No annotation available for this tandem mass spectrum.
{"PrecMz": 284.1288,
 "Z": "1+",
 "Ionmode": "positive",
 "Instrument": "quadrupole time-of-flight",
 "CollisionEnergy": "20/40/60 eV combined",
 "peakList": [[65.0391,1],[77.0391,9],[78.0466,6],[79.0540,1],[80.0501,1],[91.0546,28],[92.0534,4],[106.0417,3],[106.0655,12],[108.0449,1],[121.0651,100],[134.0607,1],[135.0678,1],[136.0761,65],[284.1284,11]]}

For [M+H]+ the neutral molecule weighs 284.1288 - 1.0073 = 283.1215.
24 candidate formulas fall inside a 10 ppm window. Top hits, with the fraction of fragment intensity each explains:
C10H17N7OS 0.0 ppm, 99%
C14H18FNO4 -1.6 ppm, 97%
C17H17NO3 +2.4 ppm, 97%
C10H14FN7O2 +7.9 ppm, 98%
C14H21NO3S -9.5 ppm, 99%
Result: C17H17NO3 (+2.4 ppm, RDBE 10). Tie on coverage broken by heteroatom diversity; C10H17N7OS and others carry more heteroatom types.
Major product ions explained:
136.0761 C8H10NO+, loss of C9H8O2
121.0651 C8H9O+, loss of C9H9NO2
106.0655 C7H8N+, loss of C10H10O3
106.0417 C7H6O+, loss of C10H12NO2
91.0546 C7H7+, loss of C10H11NO3; benzyl/tropylium
78.0466 C6H6+, loss of C11H12NO3
77.0391 C6H5+, loss of C11H13NO3; phenyl
For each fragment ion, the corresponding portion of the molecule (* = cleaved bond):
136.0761 *N1CCOc2ccccc21
121.0651 *Cc1cccc(OC)c1
106.0417 *c1cccc(OC)c1
91.0546 *Cc1cccc(*)c1
Spectrum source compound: COc1cccc(CC(=O)N2CCOc3ccccc32)c1, C17H17NO3.
